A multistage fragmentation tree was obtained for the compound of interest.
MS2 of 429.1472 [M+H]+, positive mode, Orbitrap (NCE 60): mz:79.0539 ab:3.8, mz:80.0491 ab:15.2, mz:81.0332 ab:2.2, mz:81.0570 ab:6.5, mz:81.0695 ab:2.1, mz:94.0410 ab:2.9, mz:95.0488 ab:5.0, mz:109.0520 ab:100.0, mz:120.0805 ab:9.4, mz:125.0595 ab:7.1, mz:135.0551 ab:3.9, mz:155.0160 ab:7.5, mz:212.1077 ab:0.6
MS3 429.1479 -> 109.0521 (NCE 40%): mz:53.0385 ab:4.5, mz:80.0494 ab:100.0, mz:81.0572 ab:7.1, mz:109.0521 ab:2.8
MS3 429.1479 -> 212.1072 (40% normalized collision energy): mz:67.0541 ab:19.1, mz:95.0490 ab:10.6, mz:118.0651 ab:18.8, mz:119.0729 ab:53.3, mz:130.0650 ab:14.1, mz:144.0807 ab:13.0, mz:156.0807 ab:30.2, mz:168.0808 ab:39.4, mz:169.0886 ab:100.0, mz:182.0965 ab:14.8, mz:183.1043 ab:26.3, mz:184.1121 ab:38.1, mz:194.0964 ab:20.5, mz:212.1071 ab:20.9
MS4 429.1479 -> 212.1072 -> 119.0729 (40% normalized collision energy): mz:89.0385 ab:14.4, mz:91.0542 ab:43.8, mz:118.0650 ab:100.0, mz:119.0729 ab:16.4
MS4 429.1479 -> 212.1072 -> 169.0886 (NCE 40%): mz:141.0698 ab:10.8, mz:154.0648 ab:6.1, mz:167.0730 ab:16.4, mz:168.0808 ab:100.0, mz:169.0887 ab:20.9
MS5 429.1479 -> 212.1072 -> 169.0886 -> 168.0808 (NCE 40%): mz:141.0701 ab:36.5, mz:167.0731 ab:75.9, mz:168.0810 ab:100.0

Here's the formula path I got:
C22H25N2O5S+ -(C16H18NO4S)-> C6H7NO+
C22H25N2O5S+ -(C8H11NO4S)-> C14H14NO+ -(C6H5O)-> C8H9N+
C22H25N2O5S+ -(C8H11NO4S)-> C14H14NO+ -(C2H3O)-> C12H11N+ -(H)-> C12H10N+
{"formula": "C22H24N2O5S", "smiles": "COc1ccc(OC)c(S(=O)(=O)NCC(c2ccco2)N2CCc3ccccc32)c1"}
